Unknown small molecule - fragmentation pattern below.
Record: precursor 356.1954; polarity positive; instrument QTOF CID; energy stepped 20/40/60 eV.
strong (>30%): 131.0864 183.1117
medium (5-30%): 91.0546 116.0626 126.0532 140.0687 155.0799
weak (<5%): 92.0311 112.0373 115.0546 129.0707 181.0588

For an [M+H]+ ion, the uncharged species has mass 356.1954 - 1.0073 = 355.1881 Da.
Accurate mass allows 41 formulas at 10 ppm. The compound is C18H24F3N3O (+2.7 ppm, 7 rings plus double bonds).
Consistent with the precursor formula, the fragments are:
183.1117 C7H14F3N2+, loss of C11H11NO
181.0588 C6H8F3N2O+, loss of C12H17N
155.0799 C5H10F3N2+, loss of C13H15NO
140.0687 C5H9F3N+, loss of C13H16N2O
126.0532 C4H7F3N+, loss of C14H18N2O
112.0373 C3H5F3N+, loss of C15H20N2O
91.0546 C7H7+, loss of C11H18F3N3O; benzyl/tropylium
Substructure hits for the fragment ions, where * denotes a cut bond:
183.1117 *N1CCCN(CC(F)(F)F)CC1
Compound: N-[(2,3-dihydro-1H-inden-5-yl)methyl]-4-(2,2,2-trifluoroethyl)-1,4-diazepane-1-carboxamide. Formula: C18H24F3N3O. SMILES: O=C(NCc1ccc2c(c1)CCC2)N1CCCN(CC(F)(F)F)CC1.
